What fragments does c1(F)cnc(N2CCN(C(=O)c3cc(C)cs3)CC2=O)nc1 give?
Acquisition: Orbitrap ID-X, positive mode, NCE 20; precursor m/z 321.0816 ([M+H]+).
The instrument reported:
**s >30%** 125.0051, 168.0474, 321.0816
**m 5-30%** 140.0615, 293.0868
